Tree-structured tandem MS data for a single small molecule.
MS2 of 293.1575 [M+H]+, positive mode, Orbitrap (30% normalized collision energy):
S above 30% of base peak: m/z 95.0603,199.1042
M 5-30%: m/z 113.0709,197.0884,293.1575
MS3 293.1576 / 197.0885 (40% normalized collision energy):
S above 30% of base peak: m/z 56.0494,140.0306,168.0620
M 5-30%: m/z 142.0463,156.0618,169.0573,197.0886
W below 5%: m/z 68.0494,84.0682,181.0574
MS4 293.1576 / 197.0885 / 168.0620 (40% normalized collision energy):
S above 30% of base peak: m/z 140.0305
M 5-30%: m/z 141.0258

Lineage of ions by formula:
C15H19F2N4+, minus C5H8N2 gives C10H11F2N2+, minus CH3N gives C9H8F2N+
Which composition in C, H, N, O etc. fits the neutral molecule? C15H18F2N4
SMILES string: Cc1cc(CN2CCN(c3cccc(F)c3F)CC2)n[nH]1
